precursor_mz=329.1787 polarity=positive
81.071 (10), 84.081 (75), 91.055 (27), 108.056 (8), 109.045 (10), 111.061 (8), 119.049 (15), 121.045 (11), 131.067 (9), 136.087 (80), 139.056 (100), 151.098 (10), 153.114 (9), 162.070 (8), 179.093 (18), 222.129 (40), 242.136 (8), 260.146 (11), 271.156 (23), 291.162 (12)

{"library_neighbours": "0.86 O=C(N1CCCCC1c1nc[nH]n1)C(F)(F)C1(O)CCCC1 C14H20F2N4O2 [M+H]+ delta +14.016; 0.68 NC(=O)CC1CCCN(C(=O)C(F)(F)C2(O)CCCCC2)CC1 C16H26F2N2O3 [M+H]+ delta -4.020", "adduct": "[M+H]+", "neutral_mass": "328.1711", "candidate_formulas": "C16H26FN2O2P (-0.5 ppm), C15H22F2N4O2 (+1.0 ppm), C14H29FO5S (-1.7 ppm), C20H25ClN2 (+2.4 ppm), C18H21FN4O (+4.5 ppm); 39 CHNOPSFCl formulas within 10 ppm", "formula": "C15H22F2N4O2", "fragments": "139.056 C8H8FO+; 136.087 C7H10N3+; 84.081 C5H10N+", "name": "2,2-difluoro-2-(1-hydroxycyclohexyl)-1-[2-(1H-1,2,4-triazol-3-yl)piperidin-1-yl]ethan-1-one", "smiles": "O=C(N1CCCCC1c1nc[nH]n1)C(F)(F)C1(O)CCCCC1", "instrument": "Bruker timsTOF Pro 2", "collision_energy": "40 eV", "ccs": "172.2"}
